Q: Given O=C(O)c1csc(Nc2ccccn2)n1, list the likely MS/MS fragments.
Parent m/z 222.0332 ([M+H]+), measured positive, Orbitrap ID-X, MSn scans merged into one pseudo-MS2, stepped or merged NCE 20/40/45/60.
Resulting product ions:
222.033:100[C9H8N3O2S+] 105.045:72 96.044:36 176.028:26[C8H6N3S+] 71.990:16 51.023:10 204.023:9[C9H6N3OS+] 136.009:8 78.034:7[C5H4N+] 44.979:5
